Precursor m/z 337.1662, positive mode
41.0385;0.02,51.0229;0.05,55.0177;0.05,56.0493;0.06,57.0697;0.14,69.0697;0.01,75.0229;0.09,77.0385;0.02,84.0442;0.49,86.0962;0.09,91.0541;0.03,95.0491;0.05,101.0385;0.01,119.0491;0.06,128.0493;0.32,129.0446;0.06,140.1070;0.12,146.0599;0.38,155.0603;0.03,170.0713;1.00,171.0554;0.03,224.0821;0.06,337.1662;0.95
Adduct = [M+H]+
Neutral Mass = 336.1586
Formula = C19H20N4O2
Smiles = CC(C)CN1CC(c2nc(-c3nccc4ccccc34)no2)CC1=O
Instrument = Orbitrap ID-X, MSn scans merged into one pseudo-MS2
Collision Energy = stepped or merged NCE 20/40/45/60
